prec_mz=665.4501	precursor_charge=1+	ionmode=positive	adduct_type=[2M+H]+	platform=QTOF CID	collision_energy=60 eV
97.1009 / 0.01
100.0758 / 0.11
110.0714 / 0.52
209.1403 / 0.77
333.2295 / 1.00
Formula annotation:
C18H28N4O2
Annotate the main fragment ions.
333.2295 C18H29N4O2+, 209.1403 C10H17N4O+, 110.0714 C5H8N3+, 100.0758 C5H10NO+
Write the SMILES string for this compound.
n1nc2n(c1C1CC(OC)CN1C(=O)C1CCCCCC1)CCC2
